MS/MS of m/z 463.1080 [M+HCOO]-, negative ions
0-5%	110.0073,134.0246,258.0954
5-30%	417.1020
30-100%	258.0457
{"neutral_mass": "418.1100", "formula": "C22H18N4O3S", "precursor_ion": "C23H19N4O5S-", "rdbe": "16", "smiles": "O=C(CSc1ccncc1)Nc1ccc(OCc2nnc(-c3ccccc3)o2)cc1", "name": "N-{4-[(5-PHENYL-1,3,4-OXADIAZOL-2-YL)METHOXY]PHENYL}-2-(PYRIDIN-4-YLSULFANYL)ACETAMIDE", "instrument": "Orbitrap ID-X", "collision_energy": "20% (normalized)"}
